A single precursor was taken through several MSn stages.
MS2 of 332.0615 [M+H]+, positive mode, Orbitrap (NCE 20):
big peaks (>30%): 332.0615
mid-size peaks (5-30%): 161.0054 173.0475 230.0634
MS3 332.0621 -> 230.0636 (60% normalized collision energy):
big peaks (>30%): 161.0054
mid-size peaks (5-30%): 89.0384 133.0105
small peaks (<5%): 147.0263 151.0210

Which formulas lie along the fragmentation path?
C16H15ClN3OS+ -(C3H3ClN2)-> C13H12NOS+
Formula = C16H14ClN3OS
Smiles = C1C(Cn2cc(Cl)cn2)CN1C(=O)c1cc2ccccc2s1
